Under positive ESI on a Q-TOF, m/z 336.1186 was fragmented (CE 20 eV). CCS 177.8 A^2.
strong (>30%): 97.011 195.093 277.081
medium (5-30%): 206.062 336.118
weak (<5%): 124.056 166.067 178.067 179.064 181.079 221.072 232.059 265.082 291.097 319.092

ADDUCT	[M+H]+
FORMULA	C16H18FN3O2S
GROUPS	amide; aniline nitrogen; benzene ring; thiophene; aryl fluoride
SMILES	NC(=O)CCN(CC(=O)NCc1cccs1)c1ccc(F)cc1
NAME	3-[(4-fluorophenyl)({[(thiophen-2-yl)methyl]carbamoyl}methyl)amino]propanamide
